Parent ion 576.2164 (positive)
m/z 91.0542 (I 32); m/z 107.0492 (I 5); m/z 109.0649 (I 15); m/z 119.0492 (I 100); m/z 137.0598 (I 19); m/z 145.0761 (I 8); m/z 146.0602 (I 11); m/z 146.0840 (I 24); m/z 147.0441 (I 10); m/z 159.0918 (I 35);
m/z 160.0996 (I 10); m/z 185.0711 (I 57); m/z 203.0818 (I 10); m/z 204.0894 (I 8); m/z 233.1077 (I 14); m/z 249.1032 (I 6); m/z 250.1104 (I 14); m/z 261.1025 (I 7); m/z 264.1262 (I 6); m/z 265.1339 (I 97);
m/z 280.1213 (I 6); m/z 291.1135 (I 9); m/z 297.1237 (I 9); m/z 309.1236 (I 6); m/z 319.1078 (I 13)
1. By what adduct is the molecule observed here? [M+H]+
2. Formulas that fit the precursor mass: C31H33N3O6S (+0.2 ppm), C16H41Cl2FN9O4PS (-1.7 ppm), C27H40F2NO4PS2 (-2.3 ppm), C29H36ClFN3O4P (-4.3 ppm), C25H41ClF3NO4S2 (-4.6 ppm); 267 CHNOPSFCl formulas within 5 ppm
3. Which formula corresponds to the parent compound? C31H33N3O6S
4. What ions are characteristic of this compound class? 91.0542 = benzyl/tropylium
5. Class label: Benzenoids > Benzene and substituted derivatives > Benzenesulfonamides
6. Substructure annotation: amide, methoxy, sulfonamide, carbamate, benzene ring, indole
7. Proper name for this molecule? zafirlukast
8. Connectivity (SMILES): c1cc(NC(=O)OC2CCCC2)cc2c(Cc3ccc(C(=O)NS(=O)(=O)c4ccccc4C)cc3OC)cn(C)c12
9. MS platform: Orbitrap ID-X
10. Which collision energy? NCE 60
